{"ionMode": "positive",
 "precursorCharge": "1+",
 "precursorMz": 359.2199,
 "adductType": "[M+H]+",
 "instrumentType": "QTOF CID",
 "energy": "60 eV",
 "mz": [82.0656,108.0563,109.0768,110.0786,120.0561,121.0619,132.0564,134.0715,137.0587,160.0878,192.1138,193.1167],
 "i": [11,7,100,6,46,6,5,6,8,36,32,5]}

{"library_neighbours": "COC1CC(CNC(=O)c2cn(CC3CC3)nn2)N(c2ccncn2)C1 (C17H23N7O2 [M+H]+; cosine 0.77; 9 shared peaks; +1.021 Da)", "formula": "C18H26N6O2", "fragments": "160.0878 C9H10N3+; 120.0561 C6H6N3+; 109.0768 C6H9N2+", "smiles": "Cc1c(CCC(=O)NCC2CC(OC)CN2c2ccncn2)cnn1C", "name": "3-(1,5-dimethyl-1H-pyrazol-4-yl)-N-{[(2R,4R)-4-methoxy-1-(pyrimidin-4-yl)pyrrolidin-2-yl]methyl}propanamide"}
